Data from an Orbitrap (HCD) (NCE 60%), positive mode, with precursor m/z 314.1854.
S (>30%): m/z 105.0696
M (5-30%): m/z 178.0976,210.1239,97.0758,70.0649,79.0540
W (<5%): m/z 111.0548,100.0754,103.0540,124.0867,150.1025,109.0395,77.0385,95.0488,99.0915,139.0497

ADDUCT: [M+H]+
NEUTRAL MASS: 313.1790
DIAGNOSTIC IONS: 70.0649 = pyrrolinium (proline/pyrrolidine immonium)
FORMULA: C18H23N3O2
RDBE: 9
SMILES: COCc1cc(=O)n(Cc2ccccc2C)c(N2CCCC2)n1
